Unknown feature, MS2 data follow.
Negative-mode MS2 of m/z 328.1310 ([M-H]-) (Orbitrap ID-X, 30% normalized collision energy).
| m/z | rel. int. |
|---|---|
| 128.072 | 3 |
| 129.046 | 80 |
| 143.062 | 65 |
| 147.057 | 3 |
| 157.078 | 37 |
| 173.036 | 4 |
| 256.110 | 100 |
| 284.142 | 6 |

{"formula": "C17H19N3O4", "groups": "carboxylic acid, amide, pyridine", "smiles": "O=C(O)CCN(C(=O)c1nccc2cccnc12)C1CCOCC1"}
